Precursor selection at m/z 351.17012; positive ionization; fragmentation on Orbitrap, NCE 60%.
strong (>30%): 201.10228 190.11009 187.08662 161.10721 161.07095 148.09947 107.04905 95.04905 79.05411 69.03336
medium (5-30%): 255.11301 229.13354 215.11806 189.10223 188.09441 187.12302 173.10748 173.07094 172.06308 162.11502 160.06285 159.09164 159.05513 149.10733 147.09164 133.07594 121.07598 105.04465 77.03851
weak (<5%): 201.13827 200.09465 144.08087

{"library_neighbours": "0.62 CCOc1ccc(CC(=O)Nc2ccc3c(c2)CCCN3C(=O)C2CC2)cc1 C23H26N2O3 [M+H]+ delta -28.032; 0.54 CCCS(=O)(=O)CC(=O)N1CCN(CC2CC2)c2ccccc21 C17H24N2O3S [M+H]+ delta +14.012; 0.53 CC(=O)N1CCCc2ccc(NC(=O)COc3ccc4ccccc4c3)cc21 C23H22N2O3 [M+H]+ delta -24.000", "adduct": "[M+H]+", "formula": "C21H22N2O3", "fragments": "201.10228 C12H13N2O+, 190.11009 C11H14N2O+, 187.08662 C11H11N2O+, 161.10721 C10H13N2+, 148.09947 C9H12N2+, 107.04905 C7H7O+, 79.05411 C6H7+, 69.03336 C4H5O+", "smiles": "O=C(COc1ccccc1)Nc1ccc2c(c1)N(C(=O)C1CC1)CCC2"}
